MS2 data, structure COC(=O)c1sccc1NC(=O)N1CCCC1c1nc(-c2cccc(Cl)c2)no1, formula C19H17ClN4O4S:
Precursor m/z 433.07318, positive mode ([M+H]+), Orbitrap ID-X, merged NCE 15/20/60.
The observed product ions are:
**S (over 30%)** 70.06481, 151.97975, 179.00047, 248.05854, 250.07405
**M (5 to 30%)** 276.05359, 401.04710, 433.07343
